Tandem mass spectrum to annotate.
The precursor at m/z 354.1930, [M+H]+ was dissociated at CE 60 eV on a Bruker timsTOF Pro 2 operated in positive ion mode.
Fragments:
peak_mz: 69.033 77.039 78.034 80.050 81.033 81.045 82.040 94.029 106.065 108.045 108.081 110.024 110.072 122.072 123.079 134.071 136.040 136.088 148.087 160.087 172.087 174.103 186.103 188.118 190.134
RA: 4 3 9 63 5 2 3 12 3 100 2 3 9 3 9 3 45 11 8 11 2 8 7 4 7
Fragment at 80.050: C5H6N+
Molecular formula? C19H23N5O2
Molecular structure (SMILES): O=C(c1ncoc1C1CC1)N1CC(c2nc(C3CC3)n[nH]2)C(C2CC2)C1
